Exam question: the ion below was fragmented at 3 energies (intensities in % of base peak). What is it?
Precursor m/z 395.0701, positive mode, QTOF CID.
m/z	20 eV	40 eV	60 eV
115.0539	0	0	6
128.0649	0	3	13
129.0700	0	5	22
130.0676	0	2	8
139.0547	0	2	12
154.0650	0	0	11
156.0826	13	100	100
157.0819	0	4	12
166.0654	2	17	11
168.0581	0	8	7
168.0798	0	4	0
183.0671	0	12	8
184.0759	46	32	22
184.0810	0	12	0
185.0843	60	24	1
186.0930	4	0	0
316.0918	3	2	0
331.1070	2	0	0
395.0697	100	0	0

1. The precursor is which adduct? [M+H]+
2. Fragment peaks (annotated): 185.0843 C12H11NO+; 184.0759 C12H10NO+; 166.0654 C12H8N+; 154.0650 C11H8N+; 139.0547 C11H7+
3. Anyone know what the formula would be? C20H14N2O5S
4. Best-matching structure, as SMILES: c1ccccc1Oc1cccc(NS(=O)(=O)c2ccc3c(c2)C(=O)NC3=O)c1
5. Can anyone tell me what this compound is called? 1,3-dioxo-N-(3-phenoxyphenyl)-2,3-dihydro-1H-isoindole-5-sulfonamide
